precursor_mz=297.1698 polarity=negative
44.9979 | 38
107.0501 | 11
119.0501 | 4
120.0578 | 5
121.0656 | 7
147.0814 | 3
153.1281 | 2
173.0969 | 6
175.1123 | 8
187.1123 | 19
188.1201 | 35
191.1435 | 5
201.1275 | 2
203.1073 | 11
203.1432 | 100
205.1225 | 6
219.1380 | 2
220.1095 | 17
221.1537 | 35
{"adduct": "[M+HCOO]-", "candidate_formulas": "C9H25N4O2P (+0.3 ppm), C10H25ClN4O (-0.4 ppm), C13H26F2S (-2.9 ppm), C15H24O3 (-3.8 ppm); 5 CHNOPSFCl formulas within 5 ppm", "formula": "C15H24O3", "fragments": "221.1537 C14H21O2-; 220.1095 C13H16O3-; 203.1432 C14H19O-; 188.1201 C13H16O-; 187.1123 C13H15O-", "class": "Organic oxygen compounds > Organooxygen compounds > Carbonyl compounds", "np_class": "Terpenoids / Sesquiterpenoids / Drimane sesquiterpenoids", "smiles": "CC1=CC(=O)C2C(C)(C)CC(O)CC2(C)C1CO", "name": "2alpha,11-dihydroxy-6-oxodrim-7-ene", "instrument": "Orbitrap ID-X", "collision_energy": "NCE 60"}
